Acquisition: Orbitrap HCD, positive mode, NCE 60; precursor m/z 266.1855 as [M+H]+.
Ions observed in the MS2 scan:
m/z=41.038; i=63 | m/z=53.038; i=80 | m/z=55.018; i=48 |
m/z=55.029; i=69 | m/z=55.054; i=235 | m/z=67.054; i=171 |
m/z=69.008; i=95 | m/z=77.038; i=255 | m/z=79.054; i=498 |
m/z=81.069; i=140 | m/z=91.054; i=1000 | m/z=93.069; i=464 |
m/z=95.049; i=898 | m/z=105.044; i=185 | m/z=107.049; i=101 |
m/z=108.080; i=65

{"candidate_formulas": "C9H24ClN7 (+0.2 ppm), C7H20FN9O (+2.8 ppm), C14H23N3O2 (-3.0 ppm)", "formula": "C14H23N3O2", "fragments": "95.049 C6H7O+, 93.069 C7H9+, 91.054 C7H7+, 81.069 C6H9+, 79.054 C6H7+, 77.038 C6H5+, 67.054 C5H7+, 55.054 C4H7+", "rdbe": "5", "smiles": "CCOC1CC2(CCN(c3nc(C(C)C)no3)C2)C1"}
